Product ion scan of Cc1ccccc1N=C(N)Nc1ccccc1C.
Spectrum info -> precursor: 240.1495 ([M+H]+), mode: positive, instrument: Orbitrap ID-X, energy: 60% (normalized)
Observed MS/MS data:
(106.065;100) "C7H8N+"
(108.081;53) "C7H10N+"
(116.049;48) "C8H6N+"
(133.076;35) "C8H9N2+"
(91.054;31) "C7H7+"
(93.057;25) "C6H7N+"
(79.054;7) "C6H7+"
(132.068;7) "C8H8N2+"
(118.065;5) "C8H8N+"
(117.057;5) "C8H7N+"
(109.065;3)
(118.052;3) "C7H6N2+"
(107.073;2) "C7H9N+"
(89.038;2) "C7H5+"
(223.124;2) "C15H15N2+"
